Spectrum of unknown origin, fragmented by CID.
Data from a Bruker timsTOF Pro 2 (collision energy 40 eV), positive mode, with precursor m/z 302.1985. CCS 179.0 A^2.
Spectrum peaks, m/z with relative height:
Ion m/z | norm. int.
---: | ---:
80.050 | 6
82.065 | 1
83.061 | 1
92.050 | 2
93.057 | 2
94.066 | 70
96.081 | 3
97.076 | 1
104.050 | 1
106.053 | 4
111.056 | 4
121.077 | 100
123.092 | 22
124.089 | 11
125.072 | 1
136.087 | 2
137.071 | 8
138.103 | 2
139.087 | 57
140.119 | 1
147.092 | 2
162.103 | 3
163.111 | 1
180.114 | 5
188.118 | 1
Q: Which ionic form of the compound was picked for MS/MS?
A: [M+H]+
Q: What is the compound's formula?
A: C16H23N5O
Q: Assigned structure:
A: Cc1nnc(C2CCCN(Cc3cnc(CC)nc3)C2C)o1
Q: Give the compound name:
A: 2-ethyl-5-{[(2S,3S)-2-methyl-3-(5-methyl-1,3,4-oxadiazol-2-yl)piperidin-1-yl]methyl}pyrimidine
